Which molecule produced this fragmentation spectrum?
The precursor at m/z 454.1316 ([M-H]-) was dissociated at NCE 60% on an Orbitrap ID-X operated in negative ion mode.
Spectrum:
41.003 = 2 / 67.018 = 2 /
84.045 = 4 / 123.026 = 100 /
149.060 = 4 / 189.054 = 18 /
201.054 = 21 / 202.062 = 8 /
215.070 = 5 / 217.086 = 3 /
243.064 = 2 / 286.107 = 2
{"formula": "C24H25NO6S", "name": "EiM07-29140", "smiles": "Cc1c(CCC(=O)NC(CSCc2ccccc2)C(=O)O)c(=O)oc2c(C)c(O)ccc12"}
